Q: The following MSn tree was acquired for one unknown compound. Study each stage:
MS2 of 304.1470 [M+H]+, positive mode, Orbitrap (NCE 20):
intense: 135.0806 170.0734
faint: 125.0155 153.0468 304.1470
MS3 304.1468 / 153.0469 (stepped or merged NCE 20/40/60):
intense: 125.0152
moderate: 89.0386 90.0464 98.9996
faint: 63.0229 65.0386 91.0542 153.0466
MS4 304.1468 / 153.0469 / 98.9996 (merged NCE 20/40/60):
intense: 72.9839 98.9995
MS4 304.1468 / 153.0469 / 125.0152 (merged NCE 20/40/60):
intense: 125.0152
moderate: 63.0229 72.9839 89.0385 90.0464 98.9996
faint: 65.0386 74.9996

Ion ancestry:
C18H23ClNO+, minus C9H13NO gives C9H10Cl+, minus C4H6 gives C5H4Cl+
C18H23ClNO+, minus C9H13NO gives C9H10Cl+, minus C2H4 gives C7H6Cl+
Formula	C18H22ClNO
Class	Benzenoids > Benzene and substituted derivatives > Phenylpropylamines
Smiles	COc1cccc(C(C)NCCCc2ccccc2Cl)c1
Name	Tecalcet
